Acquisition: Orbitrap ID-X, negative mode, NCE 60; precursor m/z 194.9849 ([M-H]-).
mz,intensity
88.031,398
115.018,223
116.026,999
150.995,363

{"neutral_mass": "195.9927", "precursor_ion": "C9H4ClO3-", "fragments": "150.995 C8H4ClO-; 116.026 C8H4O-; 115.018 C8H3O-; 88.031 C7H4-", "neutral_losses": "CO2 (carbon dioxide) to 150.995", "formula": "C9H5ClO3", "rdbe": "7", "groups": "carboxylic acid, benzene ring, furan, aryl chloride", "smiles": "O=C(O)c1c(Cl)oc2ccccc12", "name": "2-chloro-1-benzofuran-3-carboxylic acid"}
